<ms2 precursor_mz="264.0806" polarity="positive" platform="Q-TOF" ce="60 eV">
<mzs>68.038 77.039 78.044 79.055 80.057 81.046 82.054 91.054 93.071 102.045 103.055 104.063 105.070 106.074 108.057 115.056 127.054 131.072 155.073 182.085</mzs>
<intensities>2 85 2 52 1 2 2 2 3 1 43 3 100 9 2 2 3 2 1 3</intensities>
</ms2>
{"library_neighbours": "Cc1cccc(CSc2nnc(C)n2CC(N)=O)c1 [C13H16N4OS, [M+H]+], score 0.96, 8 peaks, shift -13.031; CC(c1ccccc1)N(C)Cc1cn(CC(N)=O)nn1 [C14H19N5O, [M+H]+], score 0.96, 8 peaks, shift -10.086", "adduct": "[M+H]+", "candidate_formulas": "C7H16F2NO5P (-0.4 ppm), C10H7F2N7 (+0.9 ppm), C12H13N3O2S (+1.8 ppm), C17H10FNO (-5.0 ppm), C9H11F2N3O4 (+5.9 ppm); 29 CHNOPSFCl formulas within 10 ppm", "formula": "C12H13N3O2S", "diagnostic_ions": "91.054 = benzyl/tropylium; 77.039 = phenyl", "smiles": "Cc1cccc(CS(=O)(=O)Nc2cnccn2)c1"}
